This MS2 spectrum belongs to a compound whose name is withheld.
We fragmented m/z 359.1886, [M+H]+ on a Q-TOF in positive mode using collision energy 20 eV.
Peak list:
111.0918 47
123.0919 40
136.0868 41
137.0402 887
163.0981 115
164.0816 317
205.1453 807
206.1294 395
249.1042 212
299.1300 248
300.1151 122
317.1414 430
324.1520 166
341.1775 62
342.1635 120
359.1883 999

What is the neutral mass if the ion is [M+H]+? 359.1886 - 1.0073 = 358.1813 Da.
Candidates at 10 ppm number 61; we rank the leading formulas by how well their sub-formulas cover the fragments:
C19H23FN4O2 +2.3 ppm, 79%
C12H20F2N10O +6.6 ppm, 72%
C10H25F2N8O2P +2.0 ppm, 65%
C16H24F2N4O3 -0.9 ppm, 61%
C14H24ClFN8 +4.7 ppm, 58%
Formula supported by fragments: C19H23FN4O2, +2.3 ppm, RDBE 10.
Annotated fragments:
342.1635 C19H21FN3O2+, loss of ammonia (H3N)
324.1520 C19H19FN3O+, loss of H5NO
317.1414 C16H18FN4O2+, loss of propene (C3H6)
300.1151 C16H15FN3O2+, loss of C3H9N
299.1300 C16H16FN4O+, loss of C3H8O
249.1042 C13H14FN2O2+, loss of C6H10N2
205.1453 C11H17N4+, loss of C8H7FO2
164.0816 C8H10N3O+, loss of C11H14FNO
137.0402 C8H6FO+, loss of C11H18N4O
Here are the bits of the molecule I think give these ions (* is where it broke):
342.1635 *C(=O)CCC(NC(=O)c1ccc(C)c(F)c1)C(*)c1ccnn1C(C)C
317.1414 *n1nccc1C1NC(=O)CCC1NC(=O)c1ccc(C)c(F)c1
299.1300 *NC(c1ccnn1C(C)C)C(*)NC(=O)c1ccc(C)c(F)c1
249.1042 *C1NC(=O)CCC1NC(=O)c1ccc(C)c(F)c1
The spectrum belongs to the C19H23FN4O2 compound Cc1ccc(C(=O)NC2CCC(=O)NC2c2ccnn2C(C)C)cc1F.
